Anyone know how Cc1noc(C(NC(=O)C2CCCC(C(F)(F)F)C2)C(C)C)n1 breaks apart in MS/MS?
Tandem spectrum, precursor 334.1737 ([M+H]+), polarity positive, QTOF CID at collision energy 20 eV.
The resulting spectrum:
Dominant: m/z 151.0738, 156.1140, 334.1751
Intermediate: m/z 72.0819, 131.0673, 139.0877, 179.0686, 250.1419
Minor: m/z 111.0617, 316.1644
Collision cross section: 176.1
